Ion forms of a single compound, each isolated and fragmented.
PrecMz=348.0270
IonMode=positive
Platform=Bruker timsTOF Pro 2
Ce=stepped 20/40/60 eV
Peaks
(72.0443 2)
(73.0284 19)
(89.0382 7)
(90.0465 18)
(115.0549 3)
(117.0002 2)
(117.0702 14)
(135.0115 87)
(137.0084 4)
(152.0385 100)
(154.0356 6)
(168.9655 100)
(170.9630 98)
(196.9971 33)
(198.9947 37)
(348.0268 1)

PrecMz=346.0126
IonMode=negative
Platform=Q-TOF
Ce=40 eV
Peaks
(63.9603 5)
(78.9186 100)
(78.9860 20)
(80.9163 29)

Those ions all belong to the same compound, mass 347.0197 from 348.0270 as [M+H]+; 347.0199 from 346.0126 as [M-H]-.
formula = C13H18BrNO3S
fragments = from the [M-H]- precursor, 78.9860 CH3O2S-; 78.9186 Br-
smiles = CC(C)(NC(=O)CCS(C)(=O)=O)c1ccccc1Br
